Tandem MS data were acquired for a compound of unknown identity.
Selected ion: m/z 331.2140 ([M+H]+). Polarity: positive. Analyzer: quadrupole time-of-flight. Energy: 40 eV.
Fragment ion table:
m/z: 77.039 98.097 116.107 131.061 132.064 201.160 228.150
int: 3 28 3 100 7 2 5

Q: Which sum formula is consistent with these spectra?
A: C18H26N4O2
Q: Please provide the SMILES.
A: CC(C)NC(=O)OCC1CCCCN1Cc1ccc2cn[nH]c2c1
